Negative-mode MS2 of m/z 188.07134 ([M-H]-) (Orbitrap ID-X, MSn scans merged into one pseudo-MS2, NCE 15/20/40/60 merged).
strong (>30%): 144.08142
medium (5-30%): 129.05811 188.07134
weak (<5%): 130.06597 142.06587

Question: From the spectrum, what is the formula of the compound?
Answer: C11H11NO2
Question: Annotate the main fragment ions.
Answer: 144.08142 C10H10N-, 142.06587 C10H8N-, 129.05811 C9H7N-
Question: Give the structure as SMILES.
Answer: Cc1cc2ccccc2n1CC(=O)O
